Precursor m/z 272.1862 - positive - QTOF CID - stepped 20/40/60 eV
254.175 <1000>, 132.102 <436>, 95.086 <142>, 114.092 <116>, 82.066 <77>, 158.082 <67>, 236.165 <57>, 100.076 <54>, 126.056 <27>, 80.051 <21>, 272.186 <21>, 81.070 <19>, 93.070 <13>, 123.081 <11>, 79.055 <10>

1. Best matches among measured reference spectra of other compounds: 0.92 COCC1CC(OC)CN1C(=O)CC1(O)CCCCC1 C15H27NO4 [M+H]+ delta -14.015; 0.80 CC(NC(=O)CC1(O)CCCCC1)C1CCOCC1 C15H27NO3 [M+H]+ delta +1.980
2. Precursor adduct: [M+H]+
3. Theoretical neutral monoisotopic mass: 271.1784
4. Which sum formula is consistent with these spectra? C14H25NO4
5. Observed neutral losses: H2O (water) to 254.175, H4O2 (two waters) to 236.165
6. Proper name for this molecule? 2-(1-hydroxycyclohexyl)-1-[(2S,4S)-2-(hydroxymethyl)-4-methoxypyrrolidin-1-yl]ethan-1-one
7. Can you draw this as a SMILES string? COC1CC(CO)N(C(=O)CC2(O)CCCCC2)C1
